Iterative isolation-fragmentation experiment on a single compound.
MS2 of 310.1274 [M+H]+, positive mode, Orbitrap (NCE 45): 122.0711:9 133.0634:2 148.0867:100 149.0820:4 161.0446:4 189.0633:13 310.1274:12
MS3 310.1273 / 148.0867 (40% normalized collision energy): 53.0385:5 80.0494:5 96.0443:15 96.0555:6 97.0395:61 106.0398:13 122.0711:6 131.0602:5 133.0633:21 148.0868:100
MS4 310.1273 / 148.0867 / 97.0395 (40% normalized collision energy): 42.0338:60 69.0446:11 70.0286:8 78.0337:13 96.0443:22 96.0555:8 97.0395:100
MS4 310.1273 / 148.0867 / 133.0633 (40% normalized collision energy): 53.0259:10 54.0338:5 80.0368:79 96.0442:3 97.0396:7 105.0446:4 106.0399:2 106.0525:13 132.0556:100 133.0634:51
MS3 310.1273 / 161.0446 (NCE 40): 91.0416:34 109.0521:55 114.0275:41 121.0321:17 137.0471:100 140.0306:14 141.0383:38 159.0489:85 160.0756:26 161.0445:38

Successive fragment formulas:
C14H15F3N5+, minus C6H5F3N2 gives C8H10N3+, minus CH3 gives C7H7N3+
{"formula": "C14H14F3N5", "smiles": "FC(F)(F)c1cc(N2CCN(c3ncccn3)CC2)ccn1"}
